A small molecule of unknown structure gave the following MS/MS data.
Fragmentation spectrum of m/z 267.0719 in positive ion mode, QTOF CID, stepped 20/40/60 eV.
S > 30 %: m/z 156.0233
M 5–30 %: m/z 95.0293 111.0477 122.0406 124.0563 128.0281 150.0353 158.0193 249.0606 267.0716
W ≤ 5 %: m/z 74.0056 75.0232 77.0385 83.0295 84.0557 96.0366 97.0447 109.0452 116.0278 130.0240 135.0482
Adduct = [M+H]+
Formula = C11H11FN4OS
Name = N-(4-fluorophenyl)-2-[(4-methyl-4H-1,2,4-triazol-3-yl)sulfanyl]acetamide
Smiles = Cn1cnnc1SCC(=O)Nc1ccc(F)cc1
